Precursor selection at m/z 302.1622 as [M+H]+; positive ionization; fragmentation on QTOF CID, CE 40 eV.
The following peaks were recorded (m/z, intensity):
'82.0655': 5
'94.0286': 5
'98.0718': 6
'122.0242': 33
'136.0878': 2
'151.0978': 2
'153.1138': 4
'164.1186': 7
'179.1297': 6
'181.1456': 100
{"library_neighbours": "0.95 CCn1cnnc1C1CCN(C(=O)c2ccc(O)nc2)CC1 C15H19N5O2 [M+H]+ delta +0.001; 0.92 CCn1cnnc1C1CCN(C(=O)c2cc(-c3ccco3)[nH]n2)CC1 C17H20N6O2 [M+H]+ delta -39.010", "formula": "C15H19N5O2", "rdbe": "9", "smiles": "CCn1cnnc1C1CCN(C(=O)c2cccnc2O)CC1"}
